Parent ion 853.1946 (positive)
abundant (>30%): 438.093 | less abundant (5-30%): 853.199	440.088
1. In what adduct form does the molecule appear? [2M+Na]+
2. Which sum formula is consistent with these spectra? C20H21N3O3S2
3. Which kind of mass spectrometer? Bruker timsTOF Pro 2
4. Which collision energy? 20 eV
5. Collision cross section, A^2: 270.8
